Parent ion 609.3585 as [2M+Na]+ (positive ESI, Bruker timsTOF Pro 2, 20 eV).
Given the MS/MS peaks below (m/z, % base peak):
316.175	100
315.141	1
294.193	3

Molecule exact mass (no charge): 293.1852. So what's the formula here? C14H23N5O2. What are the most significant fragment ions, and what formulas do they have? 316.175 C14H23N5NaO2+. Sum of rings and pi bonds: 6.
